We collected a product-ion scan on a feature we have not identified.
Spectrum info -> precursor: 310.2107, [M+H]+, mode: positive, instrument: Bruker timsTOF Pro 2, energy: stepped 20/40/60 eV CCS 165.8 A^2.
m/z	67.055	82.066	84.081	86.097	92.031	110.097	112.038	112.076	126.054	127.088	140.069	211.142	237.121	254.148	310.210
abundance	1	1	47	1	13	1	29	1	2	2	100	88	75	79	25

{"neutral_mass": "309.2028", "precursor_ion": "C14H27F3N3O+", "fragments": "254.148 C10H19F3N3O+; 237.121 C10H16F3N2O+; 211.142 C9H18F3N2+; 140.069 C5H9F3N+; 84.081 C5H10N+", "neutral_losses": "C4H8 (butene) to 254.148", "formula": "C14H26F3N3O", "rdbe": "2", "groups": "tertiary amine, urea, pyrrolidine, trifluoromethyl", "smiles": "CCN(CC1CCN(C(=O)NC(C)(C)C)C1)CC(F)(F)F"}
